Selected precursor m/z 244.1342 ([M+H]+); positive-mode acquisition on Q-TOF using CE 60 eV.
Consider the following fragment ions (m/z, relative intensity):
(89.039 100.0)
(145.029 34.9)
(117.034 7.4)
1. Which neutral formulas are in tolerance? C8H17N7S (+1.3 ppm), C6H19FN5O2P (+3.6 ppm), C15H17NO2 (+4.1 ppm), C9H19F2NO4 (-5.3 ppm), C10H17F4NO (+9.4 ppm); 10 CHNOPSFCl formulas within 10 ppm
2. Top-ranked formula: C15H17NO2
3. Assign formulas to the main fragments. 145.029 C9H5O2+; 117.034 C8H5O+; 89.039 C7H5+
4. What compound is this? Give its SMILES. CC(C)C1CC1NC(=O)c1coc2ccccc12
